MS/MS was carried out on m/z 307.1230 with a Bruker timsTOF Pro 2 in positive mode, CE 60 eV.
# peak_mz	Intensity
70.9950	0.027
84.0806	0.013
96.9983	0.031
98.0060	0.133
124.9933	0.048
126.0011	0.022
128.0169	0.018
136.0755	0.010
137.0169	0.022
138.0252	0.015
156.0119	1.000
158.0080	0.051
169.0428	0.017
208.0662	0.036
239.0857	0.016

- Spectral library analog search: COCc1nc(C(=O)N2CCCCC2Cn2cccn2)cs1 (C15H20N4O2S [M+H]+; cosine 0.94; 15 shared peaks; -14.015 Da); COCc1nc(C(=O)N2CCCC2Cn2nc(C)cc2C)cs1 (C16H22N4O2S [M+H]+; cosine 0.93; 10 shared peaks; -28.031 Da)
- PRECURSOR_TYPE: [M+H]+
- Determine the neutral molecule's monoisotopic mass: 306.1150
- Neutral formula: C14H18N4O2S
- Identify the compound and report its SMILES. COCc1nc(C(=O)N2CCCC2Cn2cccn2)cs1
